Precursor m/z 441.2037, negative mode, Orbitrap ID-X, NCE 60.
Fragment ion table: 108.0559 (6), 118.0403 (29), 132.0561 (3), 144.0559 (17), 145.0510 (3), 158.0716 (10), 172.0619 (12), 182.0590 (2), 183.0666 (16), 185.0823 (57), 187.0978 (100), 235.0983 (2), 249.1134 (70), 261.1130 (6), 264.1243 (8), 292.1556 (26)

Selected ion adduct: [M-H]-
What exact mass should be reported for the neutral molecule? 442.2117
PRECURSOR_FORMULA: C25H25N6O2-
Product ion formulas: 292.1556 C17H18N5-, 249.1134 C15H13N4-, 187.0978 C10H11N4-, 185.0823 C10H9N4-, 183.0666 C10H7N4-, 158.0716 C9H8N3-, 144.0559 C8H6N3-, 118.0403 C6H4N3-
Fragment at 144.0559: C8H6N3-
Q: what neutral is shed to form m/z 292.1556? C8H7NO2
Which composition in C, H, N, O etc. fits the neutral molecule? C25H26N6O2
DBE: 16
To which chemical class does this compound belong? Benzene and substituted derivatives
functional_groups: methoxy; aniline nitrogen; urea; benzene ring; pyridine; pyrrolidine
Structure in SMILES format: COc1ccc(NC(=O)N2CCC3(C2)Nc2cccnc2N=C3NCc2ccccc2)cc1
